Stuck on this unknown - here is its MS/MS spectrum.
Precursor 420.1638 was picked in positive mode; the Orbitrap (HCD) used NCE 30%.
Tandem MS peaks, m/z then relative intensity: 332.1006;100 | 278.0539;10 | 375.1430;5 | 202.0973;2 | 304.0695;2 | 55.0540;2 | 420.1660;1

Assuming [M+H]+, subtracting the adduct gives 420.1638 - 1.0073 = 419.1565 Da for the neutral.
We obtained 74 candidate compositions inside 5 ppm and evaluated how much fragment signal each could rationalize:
C14H22FN7O7 +0.1 ppm, 100%
C18H25N7OS2 +0.8 ppm, 100%
C20H20F3N5O2 -0.9 ppm, 100%
Equal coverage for C20H20F3N5O2 and C14H22FN7O7 in the MS/MS; the formula we report is C20H20F3N5O2 (-0.9 ppm, RDBE 12).
Sub-formulas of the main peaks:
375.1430 C19H18F3N4O+, loss of formamide (or NH3 + CO) (CH3NO)
332.1006 C17H13F3N3O+, loss of C3H8N2O
278.0539 C13H7F3N3O+, loss of C7H14N2O
Observed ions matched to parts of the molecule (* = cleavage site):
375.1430 *C(C)NCc1nc2ccc(Oc3cc(F)c(F)c(F)c3)nc2n1C1CCC1
332.1006 *Cc1nc2ccc(Oc3cc(F)c(F)c(F)c3)nc2n1C1CCC1
278.0539 *Cc1nc2ccc(Oc3cc(F)c(F)c(F)c3)nc2n1*
The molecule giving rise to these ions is CC(NCc1nc2ccc(Oc3cc(F)c(F)c(F)c3)nc2n1C1CCC1)C(N)=O (C20H20F3N5O2).
